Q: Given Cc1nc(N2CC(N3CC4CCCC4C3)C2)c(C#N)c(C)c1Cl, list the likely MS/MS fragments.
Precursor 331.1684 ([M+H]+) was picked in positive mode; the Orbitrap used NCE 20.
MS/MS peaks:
Ion m/z | Abundance | label
:-: | :-: | :-:
112.112 | 3 | C7H14N+
124.112 | 21 | C8H14N+
135.080 | 2 | 
150.127 | 22 | C10H16N+
220.064 | 8 | C11H11ClN3+
222.079 | 7 | C11H13ClN3+
331.168 | 100 | C18H24ClN4+
